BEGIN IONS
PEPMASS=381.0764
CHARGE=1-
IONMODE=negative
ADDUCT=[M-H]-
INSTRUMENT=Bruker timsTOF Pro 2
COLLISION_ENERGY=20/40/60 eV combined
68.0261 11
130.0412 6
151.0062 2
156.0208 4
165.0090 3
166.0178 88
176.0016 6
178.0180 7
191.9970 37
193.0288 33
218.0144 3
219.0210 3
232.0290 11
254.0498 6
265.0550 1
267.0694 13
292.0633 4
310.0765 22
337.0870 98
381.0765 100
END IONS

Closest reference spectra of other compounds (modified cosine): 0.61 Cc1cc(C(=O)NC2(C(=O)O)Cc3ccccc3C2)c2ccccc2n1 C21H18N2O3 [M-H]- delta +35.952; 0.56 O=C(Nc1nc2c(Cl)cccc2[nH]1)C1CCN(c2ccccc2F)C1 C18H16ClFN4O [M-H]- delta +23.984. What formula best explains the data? C19H15ClN4O3. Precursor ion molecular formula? C19H14ClN4O3-. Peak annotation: 337.0870 C18H14ClN4O-, 232.0290 C11H7ClN3O-, 193.0288 C8H6ClN4-. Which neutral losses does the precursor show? CO2 (carbon dioxide) to 337.0870. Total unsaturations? 14. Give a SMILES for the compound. CC1(C(=O)Nc2cc(Cl)ccc2-n2cncn2)Cc2ccccc2C(=O)O1. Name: N-[5-chloro-2-(1H-1,2,4-triazol-1-yl)phenyl]-3-methyl-1-oxo-3,4-dihydro-1H-2-benzopyran-3-carboxamide.
